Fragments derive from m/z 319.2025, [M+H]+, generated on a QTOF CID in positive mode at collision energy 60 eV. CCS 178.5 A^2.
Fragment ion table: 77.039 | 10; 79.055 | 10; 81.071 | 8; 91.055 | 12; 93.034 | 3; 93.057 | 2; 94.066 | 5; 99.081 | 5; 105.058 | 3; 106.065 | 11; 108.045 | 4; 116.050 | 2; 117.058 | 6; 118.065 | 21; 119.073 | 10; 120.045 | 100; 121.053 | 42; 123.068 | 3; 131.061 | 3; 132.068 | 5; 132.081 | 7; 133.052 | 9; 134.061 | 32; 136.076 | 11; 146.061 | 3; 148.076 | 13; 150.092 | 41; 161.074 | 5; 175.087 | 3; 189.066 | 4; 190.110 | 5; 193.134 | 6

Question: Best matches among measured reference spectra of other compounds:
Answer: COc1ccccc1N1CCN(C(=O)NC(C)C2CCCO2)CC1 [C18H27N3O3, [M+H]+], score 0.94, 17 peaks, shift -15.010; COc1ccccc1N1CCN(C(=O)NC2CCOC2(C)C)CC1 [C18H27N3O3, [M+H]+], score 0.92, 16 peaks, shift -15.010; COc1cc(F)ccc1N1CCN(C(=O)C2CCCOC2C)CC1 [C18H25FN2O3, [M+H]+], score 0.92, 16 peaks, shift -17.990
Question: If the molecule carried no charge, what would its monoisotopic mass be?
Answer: 318.1943
Question: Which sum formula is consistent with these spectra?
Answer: C18H26N2O3
Question: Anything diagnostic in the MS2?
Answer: 77.039 = phenyl
Question: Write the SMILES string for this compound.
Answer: COc1ccccc1N1CCN(C(=O)C2CCCOC2C)CC1
Question: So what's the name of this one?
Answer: 1-(2-methoxyphenyl)-4-(2-methyloxane-3-carbonyl)piperazine
